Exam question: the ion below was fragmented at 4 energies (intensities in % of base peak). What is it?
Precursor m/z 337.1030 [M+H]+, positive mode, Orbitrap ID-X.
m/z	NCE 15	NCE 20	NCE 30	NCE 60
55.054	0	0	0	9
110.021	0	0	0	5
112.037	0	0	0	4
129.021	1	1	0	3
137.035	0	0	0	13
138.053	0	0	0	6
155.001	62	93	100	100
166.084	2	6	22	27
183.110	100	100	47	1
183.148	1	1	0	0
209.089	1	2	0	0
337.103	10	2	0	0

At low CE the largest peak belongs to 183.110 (C7H14F3N2+); by high CE, 155.001 (C6H4ClN2O+) is largest.
{"fragments": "183.110 C7H14F3N2+; 166.084 C7H11F3N+; 155.001 C6H4ClN2O+", "formula": "C13H16ClF3N4O", "smiles": "O=C(NCC1CCN(CC(F)(F)F)C1)Nc1cncc(Cl)c1"}
